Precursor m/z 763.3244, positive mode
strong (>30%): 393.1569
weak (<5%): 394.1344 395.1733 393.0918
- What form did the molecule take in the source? [2M+Na]+
- Which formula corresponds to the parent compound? C24H22N2O2
- Instrument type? Bruker timsTOF Pro 2
- Collision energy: 40 eV
- CCS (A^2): 286.7
